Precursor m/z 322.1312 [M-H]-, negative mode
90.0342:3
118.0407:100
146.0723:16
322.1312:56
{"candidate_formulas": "C9H19ClFN9O (-0.1 ppm), C17H17N5O2 (+0.8 ppm), C17H25NOS2 (+2.2 ppm), C11H23Cl2N7 (-2.2 ppm), C16H22ClN3O2 (-4.9 ppm); 18 CHNOPSFCl formulas within 5 ppm", "formula": "C17H17N5O2", "precursor_ion": "C17H16N5O2-", "fragments": "146.0723 C8H8N3-, 118.0407 C6H4N3-", "name": "2-(1H-1,2,3-benzotriazol-1-yl)-N'-(3-methoxybenzylidene)propanohydrazide", "smiles": "O(C)c1cccc(C=NNC(=O)C(C)n2nnc3ccccc32)c1", "instrument": "Orbitrap ID-X", "collision_energy": "stepped or merged NCE 20/30/60"}
